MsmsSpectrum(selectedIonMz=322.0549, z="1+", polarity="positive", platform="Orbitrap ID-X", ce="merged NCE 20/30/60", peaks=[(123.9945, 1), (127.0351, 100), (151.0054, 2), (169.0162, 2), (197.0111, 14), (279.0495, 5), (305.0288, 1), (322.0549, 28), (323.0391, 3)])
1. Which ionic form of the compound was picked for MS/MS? [M+H]+
2. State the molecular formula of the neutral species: C15H10ClF2N3O
3. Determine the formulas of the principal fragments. 127.0351 C7H5F2+
4. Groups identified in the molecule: amide, benzene ring, pyridine, imidazole, aryl fluoride, aryl chloride
5. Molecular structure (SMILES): O=C(NCc1ccc(F)cc1F)c1cn2cc(Cl)ccc2n1
6. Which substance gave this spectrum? 6-CHLORO-N-[(2,4-DIFLUOROPHENYL)METHYL]IMIDAZO[1,2-A]PYRIDINE-2-CARBOXAMIDE
